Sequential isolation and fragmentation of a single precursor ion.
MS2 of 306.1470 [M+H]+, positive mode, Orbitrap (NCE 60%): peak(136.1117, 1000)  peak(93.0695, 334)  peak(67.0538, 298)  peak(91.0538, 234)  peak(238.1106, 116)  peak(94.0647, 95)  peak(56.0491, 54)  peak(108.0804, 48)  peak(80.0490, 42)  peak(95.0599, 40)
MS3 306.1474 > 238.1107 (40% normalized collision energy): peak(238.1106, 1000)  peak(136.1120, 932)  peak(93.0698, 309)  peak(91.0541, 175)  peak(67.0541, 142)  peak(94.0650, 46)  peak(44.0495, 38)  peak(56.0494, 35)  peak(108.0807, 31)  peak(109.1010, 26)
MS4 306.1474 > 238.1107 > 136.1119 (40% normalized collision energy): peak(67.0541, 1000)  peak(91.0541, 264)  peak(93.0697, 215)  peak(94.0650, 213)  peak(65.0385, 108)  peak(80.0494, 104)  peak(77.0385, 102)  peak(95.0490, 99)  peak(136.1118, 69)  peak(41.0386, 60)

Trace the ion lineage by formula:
C15H21ClN5+ -(C3H4N2)-> C12H17ClN3+ -(C3H3ClN2)-> C9H14N+
FORMULA: C15H20ClN5
SMILES: Clc1cnn(C2CC3CCC(C2)N3CCn2cccn2)c1
